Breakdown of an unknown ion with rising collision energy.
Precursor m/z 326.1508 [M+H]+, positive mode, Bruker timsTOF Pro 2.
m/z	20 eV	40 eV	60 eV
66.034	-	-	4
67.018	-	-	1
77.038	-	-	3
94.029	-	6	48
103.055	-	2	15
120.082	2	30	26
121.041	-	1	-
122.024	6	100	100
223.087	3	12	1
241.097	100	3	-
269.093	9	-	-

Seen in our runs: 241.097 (C14H13N2O2+) tops the low-energy scan, 122.024 (C6H4NO2+) tops the high-energy scan.
Which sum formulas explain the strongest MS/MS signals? 241.097 C14H13N2O2+, 223.087 C14H11N2O+, 122.024 C6H4NO2+, 120.082 C8H10N+, 103.055 C8H7+, 94.029 C5H4NO+
What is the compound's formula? C18H19N3O3
Predicted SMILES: O=C(NC(Cc1ccccc1)C(=O)NC1CC1)c1cccnc1O
